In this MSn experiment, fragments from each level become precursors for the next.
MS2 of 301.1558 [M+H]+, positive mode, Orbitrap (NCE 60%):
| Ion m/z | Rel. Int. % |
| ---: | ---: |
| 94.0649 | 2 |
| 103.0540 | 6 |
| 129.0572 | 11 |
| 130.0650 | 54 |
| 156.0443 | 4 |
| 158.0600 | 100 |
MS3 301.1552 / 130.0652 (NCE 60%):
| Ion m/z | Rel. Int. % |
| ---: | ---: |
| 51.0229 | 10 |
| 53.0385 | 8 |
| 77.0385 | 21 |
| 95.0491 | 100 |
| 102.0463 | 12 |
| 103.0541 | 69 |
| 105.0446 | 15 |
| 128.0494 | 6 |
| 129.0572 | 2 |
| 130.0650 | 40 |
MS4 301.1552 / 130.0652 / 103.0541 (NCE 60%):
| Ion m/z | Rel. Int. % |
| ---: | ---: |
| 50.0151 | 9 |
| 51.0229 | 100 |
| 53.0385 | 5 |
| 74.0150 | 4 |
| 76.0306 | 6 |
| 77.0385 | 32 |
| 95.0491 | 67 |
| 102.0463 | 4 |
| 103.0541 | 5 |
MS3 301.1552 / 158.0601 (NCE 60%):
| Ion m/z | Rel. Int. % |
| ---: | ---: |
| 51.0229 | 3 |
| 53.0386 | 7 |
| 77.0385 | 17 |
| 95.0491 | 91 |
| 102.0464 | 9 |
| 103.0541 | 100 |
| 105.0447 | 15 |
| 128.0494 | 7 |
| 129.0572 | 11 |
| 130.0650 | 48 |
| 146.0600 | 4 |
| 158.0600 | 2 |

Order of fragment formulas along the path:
C17H21N2O3+, minus C8H13NO3 gives C9H8N+, minus CHN gives C8H7+
C17H21N2O3+, minus C7H13NO2 gives C10H8NO+
Top-ranked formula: C17H20N2O3. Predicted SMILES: C1CC(O)(COC)CCN1C(=O)c1cccc2cnccc12.
